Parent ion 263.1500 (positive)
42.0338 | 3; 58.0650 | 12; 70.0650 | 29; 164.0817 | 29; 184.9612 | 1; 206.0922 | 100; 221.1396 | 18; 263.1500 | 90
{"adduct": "[M+H]+", "candidate_formulas": "C13H26OS2 (+0.8 ppm), C13H18N4O2 (-1.0 ppm), C8H19ClN8 (+2.3 ppm), C12H22O6 (+4.1 ppm); 5 CHNOPSFCl formulas within 5 ppm", "formula": "C13H18N4O2", "fragments": "221.1396 C11H17N4O+, 206.0922 C10H12N3O2+, 164.0817 C8H10N3O+, 70.0650 C4H8N+, 58.0650 C3H8N+, 42.0338 C2H4N+", "smiles": "CCN(C(C)=O)c1ccc(NC(=O)NC2CC2)cn1", "instrument": "Orbitrap ID-X", "collision_energy": "NCE 20"}
